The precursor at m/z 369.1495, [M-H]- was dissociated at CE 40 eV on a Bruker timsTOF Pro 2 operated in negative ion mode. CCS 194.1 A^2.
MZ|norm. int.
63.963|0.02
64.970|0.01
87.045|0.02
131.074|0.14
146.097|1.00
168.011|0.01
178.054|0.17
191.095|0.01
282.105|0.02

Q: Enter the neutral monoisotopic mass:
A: 370.1562
Q: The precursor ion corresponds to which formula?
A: C17H25N2O5S-
Q: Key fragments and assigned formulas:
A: 178.054 C6H12NO3S-, 146.097 C10H12N-, 131.074 C9H9N-
Q: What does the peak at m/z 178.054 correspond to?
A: C6H12NO3S-
Q: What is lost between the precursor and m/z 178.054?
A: C11H13NO2
Q: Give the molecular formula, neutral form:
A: C17H26N2O5S
Q: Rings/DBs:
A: 6
Q: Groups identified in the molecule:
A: carboxylic acid, methoxy, aniline nitrogen, sulfonamide, benzene ring, piperidine
Q: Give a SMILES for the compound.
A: CCC(Cc1ccc(NS(=O)(=O)N2CCC(OC)CC2)cc1)C(=O)O
Q: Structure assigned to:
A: 2-[(4-{[(4-methoxypiperidin-1-yl)sulfonyl]amino}phenyl)methyl]butanoic acid
